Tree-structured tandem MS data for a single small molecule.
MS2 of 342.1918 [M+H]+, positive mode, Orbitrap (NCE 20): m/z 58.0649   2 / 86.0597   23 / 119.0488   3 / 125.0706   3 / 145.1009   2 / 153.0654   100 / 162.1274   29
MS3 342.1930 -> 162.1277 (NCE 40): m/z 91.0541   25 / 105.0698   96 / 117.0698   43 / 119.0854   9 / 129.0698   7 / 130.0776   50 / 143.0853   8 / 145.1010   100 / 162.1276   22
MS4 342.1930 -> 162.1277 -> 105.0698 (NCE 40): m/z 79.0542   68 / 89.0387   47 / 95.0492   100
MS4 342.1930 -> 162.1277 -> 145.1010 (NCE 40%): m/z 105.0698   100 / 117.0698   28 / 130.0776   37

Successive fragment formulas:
C18H24N5O2+ -(C7H8N4O2)-> C11H16N+ -(C3H7N)-> C8H9+
C18H24N5O2+ -(C7H8N4O2)-> C11H16N+ -(H3N)-> C11H13+
Formula: C18H23N5O2
Smiles: Cc1ccccc1C1CCN(C(=O)c2cn(CC(=O)N(C)C)nn2)C1
